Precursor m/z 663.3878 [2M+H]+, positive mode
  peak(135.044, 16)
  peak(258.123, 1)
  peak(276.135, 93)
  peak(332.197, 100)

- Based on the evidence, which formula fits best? C18H25N3O3
- Annotated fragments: 332.197 C18H26N3O3+; 276.135 C14H18N3O3+; 135.044 C8H7O2+
- What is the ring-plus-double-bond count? 8
- Report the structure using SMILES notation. c1(NCc2ccc(C(=O)OC(C)(C)C)cc2)nnc(C(C)(C)C)o1
- Which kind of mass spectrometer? Bruker timsTOF Pro 2
- Collision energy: stepped 20/40/60 eV
- Collision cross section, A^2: 271.9
